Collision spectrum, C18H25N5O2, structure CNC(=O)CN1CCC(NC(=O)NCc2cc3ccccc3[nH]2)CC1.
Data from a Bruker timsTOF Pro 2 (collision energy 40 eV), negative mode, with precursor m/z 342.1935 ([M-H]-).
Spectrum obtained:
116.0500(195) C8H6N-
129.0580(93) C9H7N-
145.0772(999) C9H9N2-
